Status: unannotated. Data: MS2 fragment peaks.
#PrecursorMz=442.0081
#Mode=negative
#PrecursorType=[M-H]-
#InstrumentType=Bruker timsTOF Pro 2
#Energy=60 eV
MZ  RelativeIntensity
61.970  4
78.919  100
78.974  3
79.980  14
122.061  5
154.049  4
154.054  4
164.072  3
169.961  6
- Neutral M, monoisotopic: 443.0151
- Formula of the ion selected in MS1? C16H17BrN3O5S-
- Note: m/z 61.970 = NOS-
- Neutral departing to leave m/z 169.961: C10H12N2O5S
- Identify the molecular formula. C16H18BrN3O5S
- Functional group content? amide, sulfonamide, benzene ring, furan, aryl bromide
- Suggested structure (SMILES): Cc1oc(C)c(S(N)(=O)=O)c1C(=O)N(C)CC(=O)Nc1ccccc1Br
